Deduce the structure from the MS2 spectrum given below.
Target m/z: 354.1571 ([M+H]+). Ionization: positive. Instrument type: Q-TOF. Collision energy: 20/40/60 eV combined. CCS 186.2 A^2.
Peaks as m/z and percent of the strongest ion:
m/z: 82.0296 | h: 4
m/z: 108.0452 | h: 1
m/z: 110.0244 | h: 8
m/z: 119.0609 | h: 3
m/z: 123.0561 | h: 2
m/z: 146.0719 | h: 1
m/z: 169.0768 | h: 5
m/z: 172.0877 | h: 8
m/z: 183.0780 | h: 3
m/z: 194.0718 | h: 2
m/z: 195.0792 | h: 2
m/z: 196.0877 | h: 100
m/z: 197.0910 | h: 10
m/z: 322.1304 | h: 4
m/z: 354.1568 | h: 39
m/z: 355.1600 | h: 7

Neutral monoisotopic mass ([M+H]+): 354.1571 - 1.0073 = 353.1498 Da
Filtering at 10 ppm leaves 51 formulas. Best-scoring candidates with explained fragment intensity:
C11H25ClN7O2P +0.7 ppm, 83%
C18H19N5O3 +2.9 ppm, 96%
C10H23N7O5S +4.8 ppm, 89%
C12H20N9O2P +5.9 ppm, 93%
C13H17F2N9O -7.3 ppm, 88%
C18H19N5O3 is favoured by the fragmentation data (+2.9 ppm; RDBE 12).
Product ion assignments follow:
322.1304 C17H16N5O2+, loss of methanol (CH4O)
196.0877 C12H10N3+, loss of C6H10N2O3
172.0877 C10H10N3+, loss of C8H10N2O3
169.0768 C11H9N2+, loss of C7H11N3O3
110.0244 C5H4NO2+, loss of C13H16N4O
82.0296 C4H4NO+, loss of C14H16N4O2
Pieces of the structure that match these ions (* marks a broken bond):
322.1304 *C1CC(c2nc(-c3cccnc3)c[nH]2)N(C(=O)c2ocnc2C)C1
172.0877 *CC(*)c1nc(-c2cccnc2)c[nH]1
110.0244 *C(=O)c1ocnc1C
82.0296 *c1ocnc1C
The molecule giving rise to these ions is COC1CC(c2nc(-c3cccnc3)c[nH]2)N(C(=O)c2ocnc2C)C1 (C18H19N5O3).
